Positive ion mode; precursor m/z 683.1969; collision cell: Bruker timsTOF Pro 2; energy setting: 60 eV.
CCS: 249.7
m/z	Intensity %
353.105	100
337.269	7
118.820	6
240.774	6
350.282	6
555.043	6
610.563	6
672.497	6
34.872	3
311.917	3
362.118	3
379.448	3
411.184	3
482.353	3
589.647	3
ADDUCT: [2M+Na]+
FORMULA: C14H19FN2O4S
